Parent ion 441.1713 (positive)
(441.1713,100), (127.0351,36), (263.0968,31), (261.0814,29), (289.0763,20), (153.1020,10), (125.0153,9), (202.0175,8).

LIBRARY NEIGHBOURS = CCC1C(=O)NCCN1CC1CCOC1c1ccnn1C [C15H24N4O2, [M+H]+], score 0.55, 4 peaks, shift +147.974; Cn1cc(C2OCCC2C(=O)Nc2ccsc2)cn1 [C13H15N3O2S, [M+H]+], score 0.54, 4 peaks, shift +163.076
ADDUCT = [M+Na]+
CANDIDATE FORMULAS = C17H36Cl2N2O3S (-0.7 ppm), C21H24F2N4O3 (+1.0 ppm), C11H22F4N10O3 (+2.0 ppm); 72 CHNOPSFCl formulas within 5 ppm
FORMULA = C21H24F2N4O3
FRAGMENTS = 263.0968 C12H14F2N2NaO+; 261.0814 C12H12F2N2NaO+; 153.1020 C8H13N2O+; 127.0351 C7H5F2+
GROUPS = lactam; urea; benzene ring; aryl fluoride
SMILES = O=C(NCc1noc2c1CCCC2)NC1CCCN(Cc2ccc(F)cc2F)C1=O
INSTRUMENT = Orbitrap ID-X
COLLISION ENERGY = stepped or merged NCE 20/45/60
